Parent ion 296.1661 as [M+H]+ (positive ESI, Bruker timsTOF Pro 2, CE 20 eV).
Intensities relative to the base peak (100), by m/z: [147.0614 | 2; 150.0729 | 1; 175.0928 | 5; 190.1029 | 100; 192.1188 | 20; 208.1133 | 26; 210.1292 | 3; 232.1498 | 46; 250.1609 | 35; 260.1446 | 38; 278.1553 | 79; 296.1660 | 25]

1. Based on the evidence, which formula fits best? C16H22FNO3
2. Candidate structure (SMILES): CC(C)(O)C(=O)N1CCC(O)(Cc2cccc(F)c2)CC1
